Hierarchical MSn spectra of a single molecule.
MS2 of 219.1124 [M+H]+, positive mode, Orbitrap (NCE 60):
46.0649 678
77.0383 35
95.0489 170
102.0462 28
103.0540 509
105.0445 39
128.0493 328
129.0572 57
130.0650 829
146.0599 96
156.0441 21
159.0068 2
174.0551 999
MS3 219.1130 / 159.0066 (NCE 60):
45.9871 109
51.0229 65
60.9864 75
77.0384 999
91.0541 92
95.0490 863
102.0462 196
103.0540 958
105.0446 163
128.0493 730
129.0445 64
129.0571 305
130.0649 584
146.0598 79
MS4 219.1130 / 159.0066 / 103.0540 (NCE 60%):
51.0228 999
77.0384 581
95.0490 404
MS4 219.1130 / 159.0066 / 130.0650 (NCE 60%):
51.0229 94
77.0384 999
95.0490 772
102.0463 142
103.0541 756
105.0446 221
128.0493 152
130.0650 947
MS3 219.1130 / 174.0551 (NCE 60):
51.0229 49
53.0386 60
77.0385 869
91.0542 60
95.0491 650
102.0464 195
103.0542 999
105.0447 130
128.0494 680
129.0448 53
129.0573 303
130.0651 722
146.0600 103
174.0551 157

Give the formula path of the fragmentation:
C12H15N2O2+, minus C2H7N gives C10H8NO2+
1. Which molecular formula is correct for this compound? C12H14N2O2
2. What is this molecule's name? 3-[(dimethylamino)methyl]-1H-indole-5-carboxylic acid
3. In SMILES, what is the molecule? CN(C)Cc1c[nH]c2ccc(C(=O)O)cc12
